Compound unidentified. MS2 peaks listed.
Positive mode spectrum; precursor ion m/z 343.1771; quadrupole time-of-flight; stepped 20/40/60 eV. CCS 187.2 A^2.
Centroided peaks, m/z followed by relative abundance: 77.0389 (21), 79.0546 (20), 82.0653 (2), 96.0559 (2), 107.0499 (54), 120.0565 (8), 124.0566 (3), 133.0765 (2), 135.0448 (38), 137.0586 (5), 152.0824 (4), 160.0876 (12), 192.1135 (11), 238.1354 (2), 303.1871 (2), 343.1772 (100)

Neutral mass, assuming [M+H]+: 343.1771 - 1.0073 = 342.1698 Da.
48 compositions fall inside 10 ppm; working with C18H22N4O3 (+1.8 ppm; RDBE 10).
MS2 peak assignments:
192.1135 C10H14N3O+, loss of C8H9NO2
160.0876 C9H10N3+, loss of C9H13NO3
152.0824 C7H10N3O+, loss of C11H13NO2
137.0586 C8H9O2+, loss of C10H14N4O
135.0448 C8H7O2+, loss of C10H16N4O
120.0565 C6H6N3+, loss of C12H17NO3
107.0499 C7H7O+, loss of C11H16N4O2
79.0546 C6H7+, loss of C12H16N4O3
77.0389 C6H5+, loss of C12H18N4O3
Substructures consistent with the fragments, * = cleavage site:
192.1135 *CC1CC(OC)CN1c1ccncn1
160.0876 *CC1CC(*)CN1c1ccncn1
152.0824 *C(CN(*)c1ccncn1)OC
137.0586 *C(=O)c1ccoc1C1CC1
The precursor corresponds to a C18H22N4O3 species with structure COC1CC(CNC(=O)c2ccoc2C2CC2)N(c2ccncn2)C1.
